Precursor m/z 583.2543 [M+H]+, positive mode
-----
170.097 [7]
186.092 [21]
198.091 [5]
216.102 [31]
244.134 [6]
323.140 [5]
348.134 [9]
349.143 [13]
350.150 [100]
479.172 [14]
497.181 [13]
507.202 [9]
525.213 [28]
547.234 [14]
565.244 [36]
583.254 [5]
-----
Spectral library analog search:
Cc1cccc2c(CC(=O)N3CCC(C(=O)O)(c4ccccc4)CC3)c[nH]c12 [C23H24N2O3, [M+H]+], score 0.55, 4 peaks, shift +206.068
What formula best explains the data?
C33H34N4O6
State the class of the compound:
Indoles and derivatives / Pyrroloindoles
Proposed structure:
COC1C2(O)C(=O)N3C=CC(C)(C)c4[nH]c5ccccc5c4C=C3C(=O)N2C23C(CO)C(C)(C)N2c2ccccc2C13O
Compound:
Okaramine D
MS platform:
Orbitrap ID-X
Which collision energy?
NCE 20%
